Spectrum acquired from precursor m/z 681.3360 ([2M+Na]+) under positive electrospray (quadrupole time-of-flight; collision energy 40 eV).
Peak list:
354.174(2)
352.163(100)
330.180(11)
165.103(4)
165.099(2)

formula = C18H23N3O3
smiles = N1(C(=O)c2cnn(C(C)CC)c2C)CCOc2cc(O)ccc2C1
name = 4-[1-(butan-2-yl)-5-methyl-1H-pyrazole-4-carbonyl]-2,3,4,5-tetrahydro-1,4-benzoxazepin-8-ol
